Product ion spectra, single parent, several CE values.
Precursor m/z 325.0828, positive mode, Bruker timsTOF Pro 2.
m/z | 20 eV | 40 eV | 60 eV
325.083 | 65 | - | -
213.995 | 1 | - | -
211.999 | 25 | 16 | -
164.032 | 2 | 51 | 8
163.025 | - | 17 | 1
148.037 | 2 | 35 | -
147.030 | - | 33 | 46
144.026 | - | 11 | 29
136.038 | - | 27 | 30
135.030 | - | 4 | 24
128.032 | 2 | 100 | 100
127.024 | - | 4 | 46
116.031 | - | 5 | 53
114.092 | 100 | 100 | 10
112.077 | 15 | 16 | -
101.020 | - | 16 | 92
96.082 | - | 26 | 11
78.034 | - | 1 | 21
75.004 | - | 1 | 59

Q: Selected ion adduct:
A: [M+H]+
Q: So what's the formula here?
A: C12H15F3N2O3S
Q: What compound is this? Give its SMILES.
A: CC1CN(S(=O)(=O)c2ccc(C(F)(F)F)nc2)C(C)CO1
Q: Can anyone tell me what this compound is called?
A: 2,5-dimethyl-4-{[6-(trifluoromethyl)pyridin-3-yl]sulfonyl}morpholine
